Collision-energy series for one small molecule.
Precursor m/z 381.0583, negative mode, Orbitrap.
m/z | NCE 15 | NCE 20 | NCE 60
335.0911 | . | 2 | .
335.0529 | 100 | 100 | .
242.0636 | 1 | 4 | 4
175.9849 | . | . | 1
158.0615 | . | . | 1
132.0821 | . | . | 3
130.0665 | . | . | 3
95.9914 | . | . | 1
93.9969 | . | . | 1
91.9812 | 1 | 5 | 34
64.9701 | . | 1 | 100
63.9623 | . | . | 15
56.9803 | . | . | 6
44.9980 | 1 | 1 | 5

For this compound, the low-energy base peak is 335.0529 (C15H15N2O3S2-) and the high-energy base peak is 64.9701 (HO2S-).
1. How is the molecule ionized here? [M+HCOO]-
2. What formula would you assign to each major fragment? 335.0529 C15H15N2O3S2-, 91.9812 CH2NO2S-, 64.9701 HO2S-, 63.9623 O2S-
3. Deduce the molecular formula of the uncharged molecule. C15H16N2O3S2
4. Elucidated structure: c1(S(=O)(=O)NC)csc(C(=O)N2CCc3cccc(C)c32)c1
